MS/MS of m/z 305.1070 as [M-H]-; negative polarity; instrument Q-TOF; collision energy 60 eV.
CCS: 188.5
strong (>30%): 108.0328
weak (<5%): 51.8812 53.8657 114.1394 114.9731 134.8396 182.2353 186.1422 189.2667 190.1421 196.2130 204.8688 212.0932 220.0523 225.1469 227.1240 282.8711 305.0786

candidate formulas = C12H20FN2O4P (-0.6 ppm), C14H18N4O2S (-2.5 ppm), C11H20Cl2N6 (+5.3 ppm), C13H19FO7 (+9.1 ppm); 44 CHNOPSFCl formulas within 10 ppm
formula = C14H18N4O2S
fragments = 108.0328 C5H4N2O-
smiles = CCOc1ncccc1NC(=O)NC(C)c1nc(C)cs1
name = 1-(2-ethoxypyridin-3-yl)-3-[1-(4-methyl-1,3-thiazol-2-yl)ethyl]urea
